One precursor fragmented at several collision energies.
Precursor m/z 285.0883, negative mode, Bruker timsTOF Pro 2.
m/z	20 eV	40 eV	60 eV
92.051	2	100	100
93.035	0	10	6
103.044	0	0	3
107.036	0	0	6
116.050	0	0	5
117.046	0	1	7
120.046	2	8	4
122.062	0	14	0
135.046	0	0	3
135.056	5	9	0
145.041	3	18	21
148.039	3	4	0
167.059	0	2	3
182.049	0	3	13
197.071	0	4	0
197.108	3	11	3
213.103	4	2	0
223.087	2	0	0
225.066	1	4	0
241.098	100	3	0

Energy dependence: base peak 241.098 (C14H13N2O2-) at low CE -> 92.051 (C6H6N-) at high CE.
Which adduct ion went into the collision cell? [M-H]-. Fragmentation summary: 241.098 C14H13N2O2-, 197.108 C13H13N2-, 182.049 C11H6N2O-, 145.041 C8H5N2O-, 122.062 C7H8NO-, 92.051 C6H6N-. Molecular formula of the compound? C15H14N2O4. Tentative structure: c1coc2c1C(C(=O)O)N(C(=O)c1cnccc1C)CC2.
